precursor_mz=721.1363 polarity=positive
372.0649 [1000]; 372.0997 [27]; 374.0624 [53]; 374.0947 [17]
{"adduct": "[2M+Na]+", "formula": "C15H13ClFN5O2", "instrument": "Bruker timsTOF Pro 2", "collision_energy": "20 eV", "ccs": "250.3"}
